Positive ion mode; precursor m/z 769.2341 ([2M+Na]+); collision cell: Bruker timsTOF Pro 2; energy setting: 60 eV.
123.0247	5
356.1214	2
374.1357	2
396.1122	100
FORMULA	C22H16FN3O2
PRECURSOR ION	C44H32F2N6NaO4+
